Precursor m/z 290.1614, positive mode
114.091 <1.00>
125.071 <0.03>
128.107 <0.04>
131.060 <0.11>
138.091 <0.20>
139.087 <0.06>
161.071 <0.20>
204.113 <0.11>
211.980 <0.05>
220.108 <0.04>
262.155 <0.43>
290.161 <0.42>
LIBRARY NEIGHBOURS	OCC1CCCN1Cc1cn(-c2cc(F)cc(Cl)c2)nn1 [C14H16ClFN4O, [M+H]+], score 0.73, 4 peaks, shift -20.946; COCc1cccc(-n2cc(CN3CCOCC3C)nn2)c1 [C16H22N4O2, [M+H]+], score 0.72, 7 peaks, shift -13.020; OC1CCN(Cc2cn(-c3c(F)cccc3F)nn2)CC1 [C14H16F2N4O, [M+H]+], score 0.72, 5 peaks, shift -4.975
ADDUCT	[M+H]+
FORMULA	C14H19N5O2
FRAGMENTS	114.091 C6H12NO+
RDBE	8
SMILES	CC1COCCN1Cc1cn(-c2ccnc(CO)c2)nn1
INSTRUMENT	Orbitrap ID-X
COLLISION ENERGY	NCE 20
